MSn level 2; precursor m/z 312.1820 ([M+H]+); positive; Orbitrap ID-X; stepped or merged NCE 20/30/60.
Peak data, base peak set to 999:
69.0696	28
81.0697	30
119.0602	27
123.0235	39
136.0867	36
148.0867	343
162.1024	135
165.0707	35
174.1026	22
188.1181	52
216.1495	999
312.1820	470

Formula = C17H21N5O
Groups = aniline nitrogen, piperidine, pyrimidine
Smiles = O=c1ccncn1CC1CCN(c2ncnc3c2CCC3)CC1
